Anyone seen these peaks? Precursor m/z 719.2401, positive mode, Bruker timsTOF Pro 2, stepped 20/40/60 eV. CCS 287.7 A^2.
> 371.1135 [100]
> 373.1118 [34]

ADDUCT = [2M+Na]+
FORMULA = C18H21ClN2O3
